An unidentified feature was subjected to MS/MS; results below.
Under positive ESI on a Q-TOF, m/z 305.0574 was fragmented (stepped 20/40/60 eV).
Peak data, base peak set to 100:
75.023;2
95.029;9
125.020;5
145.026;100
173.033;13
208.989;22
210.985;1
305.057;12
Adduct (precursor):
[M+H-CH3OH]+
Q: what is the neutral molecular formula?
C13H15F3N2O3S
Which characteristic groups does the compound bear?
methoxy, nitrile, sulfonamide, benzene ring, trifluoromethyl
Name:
N-(2-cyanoethyl)-N-(2-methoxyethyl)-4-(trifluoromethyl)benzene-1-sulfonamide
Elucidated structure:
FC(F)(F)c1ccc(S(=O)(=O)N(CCC#N)CCOC)cc1
